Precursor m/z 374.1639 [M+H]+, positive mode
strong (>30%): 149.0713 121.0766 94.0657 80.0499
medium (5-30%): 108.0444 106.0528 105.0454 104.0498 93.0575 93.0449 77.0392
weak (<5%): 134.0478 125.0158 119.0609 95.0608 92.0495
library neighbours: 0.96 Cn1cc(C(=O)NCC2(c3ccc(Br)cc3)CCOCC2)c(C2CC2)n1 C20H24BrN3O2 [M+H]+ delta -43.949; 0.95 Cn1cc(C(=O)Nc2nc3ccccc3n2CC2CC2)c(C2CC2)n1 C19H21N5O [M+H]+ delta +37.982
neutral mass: 373.1557
formula: C20H24ClN3O2
fragments: 149.0713 C8H9N2O+; 121.0766 C7H9N2+; 106.0528 C6H6N2+; 105.0454 C6H5N2+; 94.0657 C6H8N+; 93.0575 C6H7N+; 93.0449 C5H5N2+; 77.0392 C6H5+
smiles: Cn1cc(C(=O)NCC2(c3cccc(Cl)c3)CCOCC2)c(C2CC2)n1
name: N-{[4-(3-chlorophenyl)oxan-4-yl]methyl}-3-cyclopropyl-1-methyl-1H-pyrazole-4-carboxamide
instrument: Bruker timsTOF Pro 2
collision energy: 60 eV
ccs: 188.4
